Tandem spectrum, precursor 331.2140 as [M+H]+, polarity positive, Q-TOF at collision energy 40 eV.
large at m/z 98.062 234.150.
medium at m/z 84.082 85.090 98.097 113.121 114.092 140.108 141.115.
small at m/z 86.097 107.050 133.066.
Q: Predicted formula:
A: C18H26N4O2
Q: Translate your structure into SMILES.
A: Cc1nnc(CN2CC(COc3ccccc3)OC(C)(C)C2)n1C
